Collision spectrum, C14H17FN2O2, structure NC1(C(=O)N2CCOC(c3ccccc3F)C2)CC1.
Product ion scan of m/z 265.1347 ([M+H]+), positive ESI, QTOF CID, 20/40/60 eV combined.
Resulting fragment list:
intense [above 30% of base peak]: [84.044 [C4H6NO+], 182.098 [C10H13FNO+], 265.135 [C14H18FN2O2+]]
moderate [5-30%]: [72.045 [C3H6NO+], 91.054 [C7H7+], 103.054 [C8H7+], 109.045 [C7H6F+], 123.061 [C8H8F+], 138.072 [C8H9FN+], 164.087 [C10H11FN+], 166.103 [C10H13FN+], 220.114 [C13H15FNO+]]
CCS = 157.6
